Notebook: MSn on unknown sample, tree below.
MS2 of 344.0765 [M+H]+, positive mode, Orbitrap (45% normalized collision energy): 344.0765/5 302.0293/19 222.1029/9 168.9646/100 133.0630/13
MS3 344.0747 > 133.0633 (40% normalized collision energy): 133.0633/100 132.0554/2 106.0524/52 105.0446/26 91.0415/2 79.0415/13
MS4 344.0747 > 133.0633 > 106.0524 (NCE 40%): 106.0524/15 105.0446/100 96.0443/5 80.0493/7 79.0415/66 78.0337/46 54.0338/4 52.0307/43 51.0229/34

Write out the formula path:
C17H19BrN3+ -(C10H12Br)-> C7H7N3+ -(CHN)-> C6H6N2+
What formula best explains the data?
C17H18BrN3
Q: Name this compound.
N-[(4-BROMOPHENYL)METHYL]-1-(PROPAN-2-YL)-1H-1,3-BENZODIAZOL-2-AMINE
Resolved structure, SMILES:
c1ccc2nc(NCc3ccc(Br)cc3)n(C(C)C)c2c1
